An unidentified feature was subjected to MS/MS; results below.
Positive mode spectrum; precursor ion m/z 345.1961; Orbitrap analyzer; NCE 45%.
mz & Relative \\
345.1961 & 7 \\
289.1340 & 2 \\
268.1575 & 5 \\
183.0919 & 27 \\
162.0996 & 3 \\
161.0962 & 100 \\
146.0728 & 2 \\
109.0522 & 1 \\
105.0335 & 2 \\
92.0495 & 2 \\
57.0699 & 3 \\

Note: [M+H]+ assumed; M = 345.1961 - 1.0073 = 344.1888 Da.
Considering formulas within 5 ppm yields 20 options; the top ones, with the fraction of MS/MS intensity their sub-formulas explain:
C23H24N2O -0.1 ppm, 98%
C13H22F2N8O +1.0 ppm, 80%
C20H25FN2O2 -3.4 ppm, 97%
Coverage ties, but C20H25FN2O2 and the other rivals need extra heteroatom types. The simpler C23H24N2O is right (-0.1 ppm; RDBE 13).
Observed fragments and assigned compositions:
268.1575 C17H20N2O+, loss of C6H5
183.0919 C12H11N2+, loss of C11H14O
161.0962 C11H13O+, loss of C12H12N2
57.0699 C4H9+, loss of C19H16N2O; butyl cation
Annotated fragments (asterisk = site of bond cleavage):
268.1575 *Nc1ccc(NC(=O)c2ccc(C(C)(C)C)cc2)cc1
183.0919 *Nc1ccc(Nc2ccccc2)cc1
161.0962 *C(=O)c1ccc(C(C)(C)C)cc1
57.0699 *C(C)(C)C
Hence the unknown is C(=O)(Nc1ccc(Nc2ccccc2)cc1)c1ccc(C(C)(C)C)cc1, corresponding to C23H24N2O.
